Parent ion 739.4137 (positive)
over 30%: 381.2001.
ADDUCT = [2M+Na]+
FORMULA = C18H26N6O2
PRECURSOR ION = C36H52N12NaO4+
INSTRUMENT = Bruker timsTOF Pro 2
COLLISION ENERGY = 40 eV
CCS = 285.4
